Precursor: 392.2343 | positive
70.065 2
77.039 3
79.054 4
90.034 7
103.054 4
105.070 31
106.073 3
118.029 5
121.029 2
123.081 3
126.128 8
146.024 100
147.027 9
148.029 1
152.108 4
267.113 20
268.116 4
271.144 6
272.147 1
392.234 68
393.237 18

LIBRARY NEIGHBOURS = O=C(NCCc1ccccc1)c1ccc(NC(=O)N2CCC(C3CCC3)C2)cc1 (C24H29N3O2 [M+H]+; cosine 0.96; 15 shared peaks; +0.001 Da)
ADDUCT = [M+H]+
NEUTRAL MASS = 391.2260
CANDIDATE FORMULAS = C24H29N3O2 (+2.7 ppm), C16H33N5O4S (+4.3 ppm), C18H34ClN3O4 (+8.3 ppm); 44 CHNOPSFCl formulas within 10 ppm
FORMULA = C24H29N3O2
DIAGNOSTIC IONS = 77.039 = phenyl
SMILES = C1CCN(C(=O)Nc2ccc(C(=O)NCCc3ccccc3)cc2)CCC12CC2
NAME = N-{4-[(2-phenylethyl)carbamoyl]phenyl}-6-azaspiro[2.6]nonane-6-carboxamide
INSTRUMENT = Bruker timsTOF Pro 2
COLLISION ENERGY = 20/40/60 eV combined
CCS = 209.5
